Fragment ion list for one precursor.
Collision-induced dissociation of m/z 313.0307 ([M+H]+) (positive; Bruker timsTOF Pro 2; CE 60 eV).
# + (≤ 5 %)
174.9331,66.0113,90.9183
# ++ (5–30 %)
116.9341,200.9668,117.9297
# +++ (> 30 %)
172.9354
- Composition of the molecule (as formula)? C11H13BrN4O2
- Report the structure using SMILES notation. CCc1cnc(NC(=O)c2nn(CC)cc2Br)o1
